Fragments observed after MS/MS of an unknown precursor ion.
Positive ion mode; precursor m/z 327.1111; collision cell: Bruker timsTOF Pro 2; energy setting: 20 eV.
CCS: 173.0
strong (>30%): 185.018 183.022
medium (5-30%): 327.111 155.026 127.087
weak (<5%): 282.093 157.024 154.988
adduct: [M+H]+
neutral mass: 326.1033
fragments: 183.022 C9H8ClO2+, 155.026 C8H8ClO+, 127.087 C6H11N2O+
formula: C15H19ClN2O4
groups: amide, alcohol, benzene ring, piperidine, aryl chloride
smiles: c1cc(C(=O)N2CCCC(O)(C(N)=O)C2)c(OCC)cc1Cl
